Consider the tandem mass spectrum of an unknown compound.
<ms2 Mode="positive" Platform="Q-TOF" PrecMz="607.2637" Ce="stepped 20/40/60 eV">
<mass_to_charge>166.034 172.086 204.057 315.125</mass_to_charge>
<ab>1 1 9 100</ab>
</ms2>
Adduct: [2M+Na]+
Neutral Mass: 292.1358
Precursor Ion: C28H40N8NaO2S2+
Fragments: 315.125 C14H20N4NaOS+, 204.057 C8H11N3NaS+
Formula: C14H20N4OS
Rdbe: 7
Groups: amide; thioether
Name: N-cyclopropyl-2-[(4,5-dicyclopropyl-4H-1,2,4-triazol-3-yl)sulfanyl]propanamide
Smiles: CC(Sc1nnc(C2CC2)n1C1CC1)C(=O)NC1CC1
